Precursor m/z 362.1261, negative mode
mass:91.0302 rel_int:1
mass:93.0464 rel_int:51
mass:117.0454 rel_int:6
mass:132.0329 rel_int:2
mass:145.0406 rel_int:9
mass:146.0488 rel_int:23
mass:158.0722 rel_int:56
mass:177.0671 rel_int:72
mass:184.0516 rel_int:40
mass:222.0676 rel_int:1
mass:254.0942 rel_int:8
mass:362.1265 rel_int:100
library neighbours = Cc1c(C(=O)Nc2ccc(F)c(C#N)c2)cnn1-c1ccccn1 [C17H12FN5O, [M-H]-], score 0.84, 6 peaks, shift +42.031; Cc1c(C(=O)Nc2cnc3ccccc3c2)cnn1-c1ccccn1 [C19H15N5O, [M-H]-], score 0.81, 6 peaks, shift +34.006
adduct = [M-H]-
neutral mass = 363.1331
candidate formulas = C19H17N5O3 (+0.7 ppm), C13H19F2N5O5 (-5.6 ppm), C10H22N9O2PS (-5.8 ppm), C10H24F2N5O3PS (+7.8 ppm), C14H23F2N5S2 (-8.0 ppm); 83 CHNOPSFCl formulas within 10 ppm
formula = C19H17N5O3
precursor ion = C19H16N5O3-
fragments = 184.0516 C10H6N3O-, 177.0671 C9H9N2O2-, 158.0722 C9H8N3-, 145.0406 C8H5N2O-, 117.0454 C7H5N2-, 93.0464 C5H5N2-
groups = amide; methoxy; benzene ring; pyridine; pyrazole
smiles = COCc1nc2cc(NC(=O)c3cnn(-c4ccccn4)c3C)ccc2o1
name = N-[2-(methoxymethyl)-1,3-benzoxazol-5-yl]-5-methyl-1-(pyridin-2-yl)-1H-pyrazole-4-carboxamide
instrument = Bruker timsTOF Pro 2
collision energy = 20/40/60 eV combined
ccs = 197.2
